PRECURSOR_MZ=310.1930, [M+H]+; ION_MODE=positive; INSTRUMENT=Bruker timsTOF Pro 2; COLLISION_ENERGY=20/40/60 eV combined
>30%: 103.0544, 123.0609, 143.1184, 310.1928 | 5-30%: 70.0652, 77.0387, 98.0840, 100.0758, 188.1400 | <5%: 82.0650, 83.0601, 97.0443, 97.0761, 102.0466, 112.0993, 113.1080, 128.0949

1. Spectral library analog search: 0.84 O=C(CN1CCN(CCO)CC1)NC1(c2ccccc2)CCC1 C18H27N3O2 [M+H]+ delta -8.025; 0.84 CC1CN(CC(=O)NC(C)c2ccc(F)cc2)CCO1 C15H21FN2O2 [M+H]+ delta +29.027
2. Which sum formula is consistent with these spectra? C16H24FN3O2
3. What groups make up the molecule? amide, alcohol, tertiary amine, benzene ring, piperazine, aryl fluoride
4. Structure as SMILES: CC(NC(=O)CN1CCN(CCO)CC1)c1ccc(F)cc1
